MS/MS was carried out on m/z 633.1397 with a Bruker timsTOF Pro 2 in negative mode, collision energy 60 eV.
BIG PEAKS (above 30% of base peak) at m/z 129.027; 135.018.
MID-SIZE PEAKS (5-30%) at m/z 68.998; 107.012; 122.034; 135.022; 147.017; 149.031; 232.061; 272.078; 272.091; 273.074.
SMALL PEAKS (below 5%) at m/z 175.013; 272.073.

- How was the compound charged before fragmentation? [2M-H]-
- Neutral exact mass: 317.0736
- Write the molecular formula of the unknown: C11H10F3N5O3
- Write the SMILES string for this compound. O=C(O)Cn1cc(NC(=O)Cn2ccc(C(F)(F)F)n2)cn1
